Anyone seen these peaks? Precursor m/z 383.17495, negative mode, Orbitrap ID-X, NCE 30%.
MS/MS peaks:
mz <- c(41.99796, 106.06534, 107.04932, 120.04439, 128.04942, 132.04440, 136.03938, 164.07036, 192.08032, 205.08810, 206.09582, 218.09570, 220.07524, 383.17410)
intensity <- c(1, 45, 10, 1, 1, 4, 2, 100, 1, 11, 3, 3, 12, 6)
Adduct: [M-H]-
Formula: C25H24N2O2
Fragments: 205.08810 C15H11N-, 164.07036 C9H10NO2-, 132.04440 C8H6NO-, 107.04932 C7H7O-, 106.06534 C7H8N-
Rdbe: 15
Smiles: Cc1cccc(OCC(=O)NCC(c2ccccc2)c2c[nH]c3ccccc23)c1
